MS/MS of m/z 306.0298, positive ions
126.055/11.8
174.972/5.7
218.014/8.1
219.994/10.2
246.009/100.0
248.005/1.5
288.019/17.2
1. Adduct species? [M+H]+
2. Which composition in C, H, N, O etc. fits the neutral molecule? C12H13Cl2NO4
3. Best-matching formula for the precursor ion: C12H14Cl2NO4+
4. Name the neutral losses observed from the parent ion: H2O (water) to 288.019, C2H4O2 (acetic acid) to 246.009
5. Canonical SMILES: CC(CC(=O)O)NC(=O)COc1ccc(Cl)cc1Cl
6. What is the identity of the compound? 3-[2-(2,4-dichlorophenoxy)acetamido]butanoic acid
7. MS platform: Bruker timsTOF Pro 2
8. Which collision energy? 20 eV
9. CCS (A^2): 165.9
